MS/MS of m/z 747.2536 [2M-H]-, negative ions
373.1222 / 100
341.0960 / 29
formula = C19H22N2O4S
precursor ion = C38H43N4O8S2-
instrument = Bruker timsTOF Pro 2
collision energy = 20/40/60 eV combined
ccs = 253.0
